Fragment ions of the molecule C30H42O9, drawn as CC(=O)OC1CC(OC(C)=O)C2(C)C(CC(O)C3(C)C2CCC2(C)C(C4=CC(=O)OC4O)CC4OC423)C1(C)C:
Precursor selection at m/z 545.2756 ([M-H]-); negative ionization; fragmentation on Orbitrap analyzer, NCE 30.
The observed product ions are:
**Intense, >30%** 59.0135 / 417.2630 / 459.2742
**Moderate, 5-30%** 137.0604 / 369.2138 / 399.2504
